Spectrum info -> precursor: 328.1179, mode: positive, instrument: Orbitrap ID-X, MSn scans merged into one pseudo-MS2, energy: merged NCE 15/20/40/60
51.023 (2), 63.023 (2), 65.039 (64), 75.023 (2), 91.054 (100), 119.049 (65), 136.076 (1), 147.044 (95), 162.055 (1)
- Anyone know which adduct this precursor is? [M+H]+
- So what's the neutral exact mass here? 327.1107
- Composition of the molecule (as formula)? C18H17NO5
- Double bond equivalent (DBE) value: 11
- Canonical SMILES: O=C(C=Cc1ccc(O)cc1)NC(Cc1ccc(O)cc1)C(=O)O
- Which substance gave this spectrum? (2S)-3-(4-hydroxyphenyl)-2-[3-(4-hydroxyphenyl)prop-2-enamido]propanoic acid
- What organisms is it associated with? Theobroma cacao, Allium atroviolaceum
